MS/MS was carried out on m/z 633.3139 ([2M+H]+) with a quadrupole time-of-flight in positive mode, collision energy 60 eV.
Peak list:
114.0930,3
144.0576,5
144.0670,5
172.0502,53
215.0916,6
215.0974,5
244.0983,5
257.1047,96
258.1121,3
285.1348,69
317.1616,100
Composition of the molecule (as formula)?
C16H20N4O3
Which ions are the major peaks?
317.1616 C16H21N4O3+; 285.1348 C15H17N4O2+; 257.1047 C13H13N4O2+; 172.0502 C9H6N3O+; 144.0670 C6H10NO3+; 144.0576 C8H6N3+; 114.0930 C6H12NO+
Inferred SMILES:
COCCC1COCCN1C(=O)c1ccnc(-c2ncc[nH]2)c1
